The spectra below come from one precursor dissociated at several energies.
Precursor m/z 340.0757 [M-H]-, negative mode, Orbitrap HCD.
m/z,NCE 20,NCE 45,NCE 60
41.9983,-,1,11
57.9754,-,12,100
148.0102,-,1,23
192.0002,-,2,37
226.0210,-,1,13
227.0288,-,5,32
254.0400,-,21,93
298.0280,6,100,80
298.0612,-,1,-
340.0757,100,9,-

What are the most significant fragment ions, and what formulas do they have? 298.0280 C14H8N3O3S-, 254.0400 C13H8N3OS-, 192.0002 C8H4N2O2S-, 148.0102 C7H4N2S-, 41.9983 CNO-
Determine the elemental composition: C17H15N3O3S
Structure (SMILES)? CC(C)OC(=O)c1ccc2nc(NC(=O)c3cccnc3)sc2c1
